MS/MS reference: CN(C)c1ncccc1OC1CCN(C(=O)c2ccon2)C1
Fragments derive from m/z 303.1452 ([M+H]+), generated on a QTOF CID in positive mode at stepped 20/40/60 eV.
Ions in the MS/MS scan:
303.1457	100	C15H19N4O3+
234.1242	3	C12H16N3O2+
165.0660	9	C8H9N2O2+
149.0712	3	C8H9N2O+
139.0870	79	C7H11N2O+
137.0710	6	C7H9N2O+
124.0635	46	C6H8N2O+
123.0557	7	C6H7N2O+
109.0523	5
96.0447	18	C5H6NO+
96.0083	24	C4H2NO2+
95.0368	7
CCS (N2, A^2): 161.3
